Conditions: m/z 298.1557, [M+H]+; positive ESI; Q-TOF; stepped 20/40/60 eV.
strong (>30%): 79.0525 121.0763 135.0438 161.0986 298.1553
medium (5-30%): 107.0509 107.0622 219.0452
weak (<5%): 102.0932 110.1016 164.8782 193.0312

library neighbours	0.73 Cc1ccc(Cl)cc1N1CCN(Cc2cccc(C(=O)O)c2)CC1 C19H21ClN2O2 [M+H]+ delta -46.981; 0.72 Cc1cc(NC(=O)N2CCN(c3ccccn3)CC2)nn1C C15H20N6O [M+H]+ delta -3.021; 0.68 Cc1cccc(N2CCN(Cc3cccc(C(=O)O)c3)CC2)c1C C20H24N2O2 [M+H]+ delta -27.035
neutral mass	297.1477
formula	C17H19N3O2
fragments	121.0763 C7H9N2+; 107.0622 C6H7N2+; 107.0509 C7H7O+
smiles	O=C(O)c1ccc(CN2CCN(c3ccccn3)CC2)cc1
name	4-{[4-(pyridin-2-yl)piperazin-1-yl]methyl}benzoic acid
